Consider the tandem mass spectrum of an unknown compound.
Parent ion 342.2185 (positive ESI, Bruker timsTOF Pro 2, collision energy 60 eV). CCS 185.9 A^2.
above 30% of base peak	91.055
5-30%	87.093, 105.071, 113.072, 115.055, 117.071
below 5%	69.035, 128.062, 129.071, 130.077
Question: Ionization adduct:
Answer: [M+H]+
Question: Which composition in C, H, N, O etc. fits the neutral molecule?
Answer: C20H27N3O2
Question: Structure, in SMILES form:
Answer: O=C(NC(Cc1ccccc1)C1CC1)N1CCN(C(=O)C2CC2)CC1
